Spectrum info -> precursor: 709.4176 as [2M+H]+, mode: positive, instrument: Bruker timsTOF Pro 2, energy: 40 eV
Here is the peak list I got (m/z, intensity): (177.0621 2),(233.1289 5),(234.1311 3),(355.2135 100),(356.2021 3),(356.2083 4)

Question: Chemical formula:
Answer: C20H26N4O2
Question: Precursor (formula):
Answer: C40H53N8O4+
Question: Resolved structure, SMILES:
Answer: Cc1cc(C(=O)N2CCCC(N(C)Cc3ccccn3)CC2)cc(O)n1
